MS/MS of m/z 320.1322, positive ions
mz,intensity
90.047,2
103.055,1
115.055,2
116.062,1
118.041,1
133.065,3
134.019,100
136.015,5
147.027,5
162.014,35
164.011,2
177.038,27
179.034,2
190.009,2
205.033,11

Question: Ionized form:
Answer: [M+H]+
Question: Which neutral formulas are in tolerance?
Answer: C14H22FNO4S (-1.4 ppm), C12H16F3N5O2 (-2.1 ppm), C17H21NO3S (+2.2 ppm); 42 CHNOPSFCl formulas within 10 ppm
Question: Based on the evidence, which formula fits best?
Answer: C17H21NO3S
Question: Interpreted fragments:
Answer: 177.038 C10H9OS+; 162.014 C9H6OS+; 134.019 C8H6S+
Question: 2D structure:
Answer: COCC1CCN(C(=O)c2sc3ccc(OC)cc3c2C)C1
Question: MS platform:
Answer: Bruker timsTOF Pro 2
Question: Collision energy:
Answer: 60 eV
Question: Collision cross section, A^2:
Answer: 175.2
